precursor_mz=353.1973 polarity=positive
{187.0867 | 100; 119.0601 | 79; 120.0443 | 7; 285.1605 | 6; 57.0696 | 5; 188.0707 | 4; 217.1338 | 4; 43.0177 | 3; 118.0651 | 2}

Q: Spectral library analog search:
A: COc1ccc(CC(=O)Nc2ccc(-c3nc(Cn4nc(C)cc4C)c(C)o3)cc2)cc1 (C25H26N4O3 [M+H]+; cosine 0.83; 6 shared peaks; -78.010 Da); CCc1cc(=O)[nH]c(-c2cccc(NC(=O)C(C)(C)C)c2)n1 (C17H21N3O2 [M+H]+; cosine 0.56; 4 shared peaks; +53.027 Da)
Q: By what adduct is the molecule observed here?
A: [M+H]+
Q: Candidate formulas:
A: C20H24N4O2 (+0.3 ppm), C16H29FO7 (+0.8 ppm), C12H28N6O4S (+2.1 ppm), C15H25ClN8 (+2.7 ppm), C17H25FN4O3 (-3.0 ppm); 22 CHNOPSFCl formulas within 5 ppm
Q: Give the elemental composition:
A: C20H24N4O2
Q: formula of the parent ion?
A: C20H25N4O2+
Q: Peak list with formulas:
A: 285.1605 C17H21N2O2+, 187.0867 C11H11N2O+, 120.0443 C7H6NO+, 57.0696 C4H9+, 43.0177 C2H3O+
Q: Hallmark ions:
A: 57.0696 = butyl cation
Q: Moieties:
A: amide; benzene ring; pyrazole
Q: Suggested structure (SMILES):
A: Cc1oc(-c2ccc(NC(=O)CC(C)(C)C)cc2)nc1Cn1cccn1
Q: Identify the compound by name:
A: 3,3-DIMETHYL-N-(4-{5-METHYL-4-[(1H-PYRAZOL-1-YL)METHYL]-1,3-OXAZOL-2-YL}PHENYL)BUTANAMIDE
Q: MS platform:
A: Orbitrap ID-X
Q: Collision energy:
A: NCE 60%
